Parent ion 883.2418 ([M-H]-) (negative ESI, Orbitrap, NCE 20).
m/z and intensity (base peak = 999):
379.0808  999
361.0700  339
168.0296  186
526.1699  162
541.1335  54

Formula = C41H44N2O20
Fragments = 526.1699 C27H28NO10-, 379.0808 C21H15O7-, 361.0700 C21H13O6-
Rdbe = 21
Smiles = CC(=O)C1(O)Cc2c(O)c3c(c(O)c2C(OC2CC(NC(=O)OCc4ccc(OC5OC(CO)C(O)C(O)C5O)c([N+](=O)[O-])c4)C(O)C(C)O2)C1)C(=O)c1c(OC)cccc1C3=O
Name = Daun02
